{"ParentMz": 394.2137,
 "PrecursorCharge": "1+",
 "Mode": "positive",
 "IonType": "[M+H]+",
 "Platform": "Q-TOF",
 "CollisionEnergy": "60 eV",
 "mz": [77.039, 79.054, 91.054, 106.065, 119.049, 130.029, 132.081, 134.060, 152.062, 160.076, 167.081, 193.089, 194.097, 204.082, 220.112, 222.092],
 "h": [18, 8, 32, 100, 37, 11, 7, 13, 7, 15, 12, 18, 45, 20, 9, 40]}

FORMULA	C23H27N3O3
FRAGMENTS	160.076 C10H10NO+; 119.049 C8H7O+; 106.065 C7H8N+; 91.054 C7H7+; 77.039 C6H5+
NAME	N-({3-[(butan-2-yl)carbamoyl]phenyl}methyl)-5-oxo-1-phenylpyrrolidine-3-carboxamide
SMILES	C1C(C(=O)NCc2cccc(C(=O)NC(C)CC)c2)CC(=O)N1c1ccccc1
